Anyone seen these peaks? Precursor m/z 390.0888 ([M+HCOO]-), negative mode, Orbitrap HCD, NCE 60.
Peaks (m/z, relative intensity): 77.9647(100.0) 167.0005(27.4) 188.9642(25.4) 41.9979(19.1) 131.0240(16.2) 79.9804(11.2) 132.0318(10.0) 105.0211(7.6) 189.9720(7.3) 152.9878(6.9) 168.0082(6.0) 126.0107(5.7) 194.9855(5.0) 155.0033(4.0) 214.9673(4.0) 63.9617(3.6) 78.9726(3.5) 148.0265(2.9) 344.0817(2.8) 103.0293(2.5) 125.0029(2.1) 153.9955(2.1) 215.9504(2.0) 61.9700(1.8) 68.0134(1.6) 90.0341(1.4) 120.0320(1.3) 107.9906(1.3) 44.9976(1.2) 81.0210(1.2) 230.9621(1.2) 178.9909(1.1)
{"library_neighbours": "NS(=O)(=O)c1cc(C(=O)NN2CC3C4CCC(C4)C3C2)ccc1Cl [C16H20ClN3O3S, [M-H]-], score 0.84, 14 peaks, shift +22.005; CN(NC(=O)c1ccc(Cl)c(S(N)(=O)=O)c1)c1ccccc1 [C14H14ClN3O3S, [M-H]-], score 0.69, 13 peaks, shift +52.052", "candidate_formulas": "C14H20ClN3O3S (-2.3 ppm), C7H16F5N5O3S (+3.5 ppm), C11H20FNO8S (+3.6 ppm); 43 CHNOPSFCl formulas within 5 ppm", "formula": "C14H20ClN3O3S", "precursor_ion": "C15H21ClN3O5S-", "fragments": "131.0240 C7H3N2O-, 77.9647 NO2S-, 41.9979 CNO-", "rdbe": "6", "groups": "amide, sulfonamide, benzene ring, piperidine, aryl chloride", "smiles": "N(C(=O)c1ccc(Cl)c(S(N)(=O)=O)c1)N1C(C)CCCC1C", "name": "clopamide"}
